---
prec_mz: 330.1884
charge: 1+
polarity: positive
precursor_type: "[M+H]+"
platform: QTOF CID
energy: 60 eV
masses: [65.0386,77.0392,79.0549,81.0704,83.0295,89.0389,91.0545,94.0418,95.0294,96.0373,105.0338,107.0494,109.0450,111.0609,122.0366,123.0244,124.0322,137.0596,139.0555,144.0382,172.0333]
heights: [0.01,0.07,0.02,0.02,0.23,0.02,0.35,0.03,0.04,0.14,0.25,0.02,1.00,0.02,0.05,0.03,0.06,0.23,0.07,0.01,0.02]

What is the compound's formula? C17H25F2NO3
Propose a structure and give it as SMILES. COc1cccc(CN2CCC(O)CC(C)(C)C2)c1OC(F)F
Common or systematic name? 1-{[2-(difluoromethoxy)-3-methoxyphenyl]methyl}-6,6-dimethylazepan-4-ol
